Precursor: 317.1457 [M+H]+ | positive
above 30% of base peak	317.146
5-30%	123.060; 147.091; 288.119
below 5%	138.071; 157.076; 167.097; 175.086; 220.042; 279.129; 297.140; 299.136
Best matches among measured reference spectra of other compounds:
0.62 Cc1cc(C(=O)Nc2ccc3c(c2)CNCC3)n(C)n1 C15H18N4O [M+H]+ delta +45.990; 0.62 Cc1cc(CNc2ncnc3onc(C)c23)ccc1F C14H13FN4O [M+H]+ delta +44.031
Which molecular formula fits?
C18H18F2N2O
Major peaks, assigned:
288.119 C17H16F2NO+; 279.129 C18H16FN2+; 157.076 C10H9N2+; 147.091 C9H11N2+; 138.071 C8H9FN+; 123.060 C8H8F+
List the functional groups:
amide; secondary amine; benzene ring; aryl fluoride
What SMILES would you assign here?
CC(C(=O)Nc1ccc2c(c1F)CCNC2)c1ccccc1F
Which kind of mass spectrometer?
Orbitrap ID-X
CE:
20% (normalized)
